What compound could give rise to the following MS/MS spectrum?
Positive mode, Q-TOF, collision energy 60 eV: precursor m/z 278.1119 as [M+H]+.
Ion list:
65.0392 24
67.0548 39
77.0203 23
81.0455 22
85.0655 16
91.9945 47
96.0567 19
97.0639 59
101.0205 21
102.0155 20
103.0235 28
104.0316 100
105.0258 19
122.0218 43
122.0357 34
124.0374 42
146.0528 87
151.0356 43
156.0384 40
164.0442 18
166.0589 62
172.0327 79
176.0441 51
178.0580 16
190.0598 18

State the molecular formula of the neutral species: C11H14F3N3O2
Connectivity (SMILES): Cn1nc(NC(=O)C2CCOCC2)cc1C(F)(F)F
Identified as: N-[1-methyl-5-(trifluoromethyl)-1H-pyrazol-3-yl]oxane-4-carboxamide
